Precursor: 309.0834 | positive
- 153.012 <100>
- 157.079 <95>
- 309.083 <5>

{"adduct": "[M+H]+", "formula": "C13H16N4OS2", "fragments": "157.079 C7H13N2S+; 153.012 C6H5N2OS+", "groups": "amide; thioether; thiazole; pyrimidine", "smiles": "c1cnc(SCC(=O)Nc2nc(C(C)(C)C)cs2)nc1", "name": "N-(4-tert-butyl-1,3-thiazol-2-yl)-2-(2-pyrimidinylsulfanyl)acetamide", "instrument": "Orbitrap ID-X", "collision_energy": "NCE 15%"}
